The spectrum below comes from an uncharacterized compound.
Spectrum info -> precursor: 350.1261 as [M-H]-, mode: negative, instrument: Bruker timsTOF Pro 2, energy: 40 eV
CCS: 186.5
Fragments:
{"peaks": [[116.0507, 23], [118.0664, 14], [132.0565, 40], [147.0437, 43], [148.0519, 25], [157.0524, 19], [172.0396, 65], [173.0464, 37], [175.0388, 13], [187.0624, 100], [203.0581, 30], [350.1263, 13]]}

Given [M-H]-, one obtains M = 350.1261 + 1.0073 = 351.1334 Da.
Considering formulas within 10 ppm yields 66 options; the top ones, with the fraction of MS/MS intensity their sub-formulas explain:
C18H17N5O3 +0.7 ppm, 100%
C15H18FN5O4 -2.6 ppm, 100%
C13H18ClN9O +3.1 ppm, 100%
C17H21NO7 +4.5 ppm, 100%
C18H17N5O3 and C17H21NO7 explain the fragments about equally well. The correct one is C18H17N5O3 (+0.7 ppm, RDBE 13).
Product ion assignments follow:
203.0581 C9H7N4O2-, loss of C9H9NO
187.0624 C9H7N4O-, loss of C9H9NO2
173.0464 C8H5N4O-, loss of C10H11NO2
172.0396 C10H6NO2-, loss of C8H10N4O
157.0524 C8H5N4-, loss of C10H11NO3
148.0519 C7H6N3O-, loss of C11H10N2O2
132.0565 C7H6N3-, loss of C11H10N2O3
118.0664 C8H8N-, loss of C10H8N4O3
116.0507 C8H6N-, loss of C10H10N4O3
Suggested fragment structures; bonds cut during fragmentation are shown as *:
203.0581 *CNC(=O)c1cnc2c(cnn2C)c1O
187.0624 *CNC(=O)c1cnc2c(cnn2C)c1*
173.0464 *NC(=O)c1cnc2c(cnn2C)c1*
148.0519 *c1cnc2c(cnn2C)c1O
Verdict: N-[2-(2,3-dihydro-1H-indol-1-yl)-2-oxoethyl]-4-hydroxy-1-methyl-1H-pyrazolo[3,4-b]pyridine-5-carboxamide, formula C18H17N5O3, SMILES Cn1ncc2c(O)c(C(=O)NCC(=O)N3CCc4ccccc43)cnc21.
